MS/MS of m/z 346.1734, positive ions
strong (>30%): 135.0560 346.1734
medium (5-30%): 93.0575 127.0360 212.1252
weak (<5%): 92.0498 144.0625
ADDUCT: [M+H]+
FORMULA: C19H21F2N3O
GROUPS: urea, benzene ring, pyridine, aryl fluoride
SMILES: O=C(NCc1cccnc1)N(Cc1cc(F)ccc1F)C1CCCC1
NAME: 3-cyclopentyl-3-[(2,5-difluorophenyl)methyl]-1-[(pyridin-3-yl)methyl]urea
INSTRUMENT: Bruker timsTOF Pro 2
COLLISION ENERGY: stepped 20/40/60 eV
CCS: 182.9
